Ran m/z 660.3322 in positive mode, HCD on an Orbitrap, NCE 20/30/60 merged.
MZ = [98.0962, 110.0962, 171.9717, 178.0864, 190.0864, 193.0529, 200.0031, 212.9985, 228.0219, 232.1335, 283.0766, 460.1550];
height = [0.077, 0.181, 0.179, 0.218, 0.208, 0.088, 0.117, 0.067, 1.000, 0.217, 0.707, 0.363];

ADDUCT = [M+H]+
FORMULA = C36H51Cl2N3O4
RDBE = 12
CLASS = Organoheterocyclic compounds > Diazinanes > Piperazines
SMILES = CCCCCCCCCCCC(=O)OCN1C(=O)CCc2ccc(OCCCCN3CCN(c4cccc(Cl)c4Cl)CC3)cc21
NAME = Aripiprazole lauroxil
